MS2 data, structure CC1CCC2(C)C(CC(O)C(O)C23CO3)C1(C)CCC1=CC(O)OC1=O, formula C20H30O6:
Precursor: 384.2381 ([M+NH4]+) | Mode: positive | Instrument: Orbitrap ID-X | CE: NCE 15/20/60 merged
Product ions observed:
331.1905/100 (C20H27O4+); 319.1908/100 (C19H27O4+); 313.1803/87 (C20H25O3+); 349.2011/49 (C20H29O5+); 301.1803/48 (C19H25O3+); 105.0697/41 (C8H9+); 285.1854/39 (C19H25O2+); 107.0853/38 (C8H11+); 119.0854/33 (C9H11+); 303.1959/32 (C19H27O3+); 93.0697/31 (C7H9+); 91.0540/27 (C7H7+); 384.2389/27; 295.1696/24 (C20H23O2+); 95.0853/24 (C7H11+); 255.1745/22 (C18H23O+)
